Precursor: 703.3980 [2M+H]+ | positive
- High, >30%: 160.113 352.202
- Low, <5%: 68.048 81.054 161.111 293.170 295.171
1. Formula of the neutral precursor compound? C21H25N3O2
2. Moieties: amide, tertiary amine, benzene ring, pyrrolidine
3. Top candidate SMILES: CNC(=O)C(NC(=O)CN1CCC(c2ccccc2)C1)c1ccccc1
4. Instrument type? Bruker timsTOF Pro 2
5. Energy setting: 40 eV
